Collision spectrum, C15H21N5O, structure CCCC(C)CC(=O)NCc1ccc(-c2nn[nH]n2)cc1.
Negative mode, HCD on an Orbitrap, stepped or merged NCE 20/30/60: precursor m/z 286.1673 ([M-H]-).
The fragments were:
strong (>30%): 128.1079 [C7H14NO-] 41.9981 [CNO-]
medium (5-30%): 258.1610 286.1673 [C15H20N5O-]
weak (<5%): 119.0500 [C8H7O-]
